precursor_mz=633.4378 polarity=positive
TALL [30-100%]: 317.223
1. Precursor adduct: [2M+H]+
2. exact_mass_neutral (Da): 316.2151
3. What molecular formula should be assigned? C19H28N2O2
4. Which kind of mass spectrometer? Bruker timsTOF Pro 2
5. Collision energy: 20 eV
6. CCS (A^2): 265.0
